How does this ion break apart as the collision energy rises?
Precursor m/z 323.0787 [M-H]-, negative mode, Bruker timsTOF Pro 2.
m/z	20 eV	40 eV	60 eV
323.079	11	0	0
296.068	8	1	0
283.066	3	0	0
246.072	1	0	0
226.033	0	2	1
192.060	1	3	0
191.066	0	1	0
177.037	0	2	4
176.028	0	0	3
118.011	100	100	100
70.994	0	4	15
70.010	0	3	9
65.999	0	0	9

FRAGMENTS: 118.011 C4H2F2NO-
FORMULA: C14H14F2N4OS
SMILES: CCc1cc2c(NCc3cc(C(F)F)on3)nc(C)nc2s1
